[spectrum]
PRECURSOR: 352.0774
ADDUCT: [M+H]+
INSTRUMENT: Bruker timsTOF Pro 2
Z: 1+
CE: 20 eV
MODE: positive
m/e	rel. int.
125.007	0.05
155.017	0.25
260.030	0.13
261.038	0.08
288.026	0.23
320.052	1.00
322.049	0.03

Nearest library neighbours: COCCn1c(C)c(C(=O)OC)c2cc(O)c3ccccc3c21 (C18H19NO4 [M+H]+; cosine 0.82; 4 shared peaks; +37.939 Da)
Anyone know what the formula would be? C17H18ClNO3S
What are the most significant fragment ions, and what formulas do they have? 320.052 C16H15ClNO2S+; 288.026 C15H11ClNOS+; 260.030 C14H11ClNS+; 155.017 C7H7O2S+; 125.007 C6H5OS+
Which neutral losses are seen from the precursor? CH4O (methanol) to 320.052
Deduced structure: COCc1ccsc1C(=O)N1CCCc2c(Cl)ccc(OC)c21
Name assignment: 5-chloro-8-methoxy-1-[3-(methoxymethyl)thiophene-2-carbonyl]-1,2,3,4-tetrahydroquinoline
